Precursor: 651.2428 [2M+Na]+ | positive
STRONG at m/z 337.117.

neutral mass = 314.1267
formula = C17H18N2O4
fragments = 337.117 C17H18N2NaO4+
rdbe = 10
instrument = Bruker timsTOF Pro 2
collision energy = 40 eV
ccs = 263.7
